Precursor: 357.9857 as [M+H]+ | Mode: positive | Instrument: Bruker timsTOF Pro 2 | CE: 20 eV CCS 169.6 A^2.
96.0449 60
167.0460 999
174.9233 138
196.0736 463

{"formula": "C12H12BrN3O3S", "fragments": "196.0736 C8H10N3O3+; 167.0460 C7H7N2O3+; 96.0449 C5H6NO+", "smiles": "O=C1NC(=O)C2CN(C(=O)NCc3sccc3Br)CC12"}
